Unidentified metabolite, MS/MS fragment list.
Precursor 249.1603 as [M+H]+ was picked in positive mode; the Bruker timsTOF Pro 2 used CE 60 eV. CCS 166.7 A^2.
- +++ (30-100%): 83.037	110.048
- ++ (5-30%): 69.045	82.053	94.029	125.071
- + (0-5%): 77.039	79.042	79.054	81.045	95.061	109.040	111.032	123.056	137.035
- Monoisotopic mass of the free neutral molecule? 248.1525
- Precursor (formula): C14H21N2O2+
- Determine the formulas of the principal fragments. 125.071 C6H9N2O+, 110.048 C5H6N2O+, 94.029 C5H4NO+, 83.037 C4H5NO+, 82.053 C4H6N2+, 79.054 C6H7+
- m/z 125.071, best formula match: C6H9N2O+
- Neutral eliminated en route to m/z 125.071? C8H12O
- Anyone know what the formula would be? C14H20N2O2
- Note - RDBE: 6
- Predicted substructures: amide; methoxy; pyridine
- Which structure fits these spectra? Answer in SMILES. O=C(CCC1CCCC1)Nc1cnccc1OC
